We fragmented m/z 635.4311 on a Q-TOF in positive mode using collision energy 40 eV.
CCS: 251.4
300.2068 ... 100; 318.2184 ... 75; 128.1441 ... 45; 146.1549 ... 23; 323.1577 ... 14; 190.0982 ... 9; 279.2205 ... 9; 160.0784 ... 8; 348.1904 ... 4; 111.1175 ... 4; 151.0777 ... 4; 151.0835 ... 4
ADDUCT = [2M+H]+
NEUTRAL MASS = 317.2103
FORMULA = C18H27N3O2
PRECURSOR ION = C36H55N6O4+
SMILES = CC(NC(=O)NCC(C)(C)C(O)C(C)C)c1cccc(C#N)c1
